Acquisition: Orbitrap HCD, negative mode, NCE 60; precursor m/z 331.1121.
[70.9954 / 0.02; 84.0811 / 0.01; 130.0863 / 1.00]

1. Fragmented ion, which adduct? [M-H]-
2. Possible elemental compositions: C17H20N2O3S (-0.3 ppm), C14H24ClF3OS (+1.6 ppm), C12H20F4N2O2S (+3.7 ppm); 36 CHNOPSFCl formulas within 5 ppm
3. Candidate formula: C17H20N2O3S
4. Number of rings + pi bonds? 9
5. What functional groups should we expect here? carboxylic acid, amide, benzene ring, thiazole
6. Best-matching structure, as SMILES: CC(C)CC(NC(=O)Cc1csc(-c2ccccc2)n1)C(=O)O
